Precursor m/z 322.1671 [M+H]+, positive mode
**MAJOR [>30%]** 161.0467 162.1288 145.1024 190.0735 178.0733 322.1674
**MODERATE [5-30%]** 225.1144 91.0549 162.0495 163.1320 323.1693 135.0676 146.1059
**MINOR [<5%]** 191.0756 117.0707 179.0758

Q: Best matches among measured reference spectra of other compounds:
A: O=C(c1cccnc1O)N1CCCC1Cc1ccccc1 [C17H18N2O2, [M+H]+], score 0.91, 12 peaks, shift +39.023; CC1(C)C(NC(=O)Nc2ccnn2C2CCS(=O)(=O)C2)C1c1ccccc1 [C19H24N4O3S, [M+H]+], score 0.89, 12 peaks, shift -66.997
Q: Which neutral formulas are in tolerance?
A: C15H28FNOS2 (+0.6 ppm), C15H20FN5O2 (-0.9 ppm), C7H22ClF2N9O (-1.8 ppm), C18H19N5O (+2.7 ppm); 25 CHNOPSFCl formulas within 10 ppm
Q: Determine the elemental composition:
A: C18H19N5O
Q: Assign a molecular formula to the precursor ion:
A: C18H20N5O+
Q: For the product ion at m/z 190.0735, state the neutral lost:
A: C10H12
Q: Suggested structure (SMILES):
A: CC1(C)C(NC(=O)Nc2nc3ccccn3n2)C1c1ccccc1
Q: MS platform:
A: Bruker timsTOF Pro 2
Q: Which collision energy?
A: 20 eV
Q: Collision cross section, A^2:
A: 181.0
